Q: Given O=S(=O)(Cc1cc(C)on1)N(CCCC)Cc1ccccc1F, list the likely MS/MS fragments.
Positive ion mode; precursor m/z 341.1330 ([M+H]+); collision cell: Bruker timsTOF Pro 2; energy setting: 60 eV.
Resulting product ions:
high, 30-100%: 109.0454
mid, 5-30%: 83.0291
low, 0-5%: 89.0388
